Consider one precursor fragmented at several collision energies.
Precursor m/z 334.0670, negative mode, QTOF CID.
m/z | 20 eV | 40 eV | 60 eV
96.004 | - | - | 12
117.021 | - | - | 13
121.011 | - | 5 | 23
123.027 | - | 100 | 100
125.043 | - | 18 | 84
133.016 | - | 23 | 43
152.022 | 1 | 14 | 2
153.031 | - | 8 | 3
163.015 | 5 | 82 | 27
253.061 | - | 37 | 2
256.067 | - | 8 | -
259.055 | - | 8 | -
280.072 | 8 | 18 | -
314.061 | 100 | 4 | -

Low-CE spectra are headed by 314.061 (C15H12N3O3S-); high-CE spectra are headed by 123.027 (C7H7S-).
{"adduct": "[M-H]-", "fragments": "314.061 C15H12N3O3S-; 163.015 C7H3N2O3-; 123.027 C7H7S-; 121.011 C7H5S-; 117.021 C7H3NO-", "formula": "C15H14FN3O3S", "smiles": "O=C(Nc1cc([N+](=O)[O-])ccc1F)c1scnc1C1CCCC1"}
